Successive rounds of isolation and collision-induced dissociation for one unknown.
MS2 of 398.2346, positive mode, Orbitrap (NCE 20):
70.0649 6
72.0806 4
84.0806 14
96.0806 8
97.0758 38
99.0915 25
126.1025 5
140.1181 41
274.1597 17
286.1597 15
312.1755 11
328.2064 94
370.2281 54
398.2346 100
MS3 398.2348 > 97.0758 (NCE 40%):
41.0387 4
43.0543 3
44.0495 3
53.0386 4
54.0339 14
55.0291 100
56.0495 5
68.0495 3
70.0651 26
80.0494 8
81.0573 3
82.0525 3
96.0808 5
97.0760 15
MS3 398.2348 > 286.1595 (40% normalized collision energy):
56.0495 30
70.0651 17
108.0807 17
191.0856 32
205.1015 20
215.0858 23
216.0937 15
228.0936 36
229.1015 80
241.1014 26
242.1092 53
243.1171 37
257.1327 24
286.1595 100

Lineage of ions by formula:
C25H28N5+ -(C4H8N4)-> C21H20N+
Question: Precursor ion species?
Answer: [M+H]+
Question: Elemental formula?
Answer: C25H27N5
Question: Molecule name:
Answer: AT-56
Question: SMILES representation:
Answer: C1=Cc2ccccc2C(=C2CCN(CCCCc3nn[nH]n3)CC2)c2ccccc21
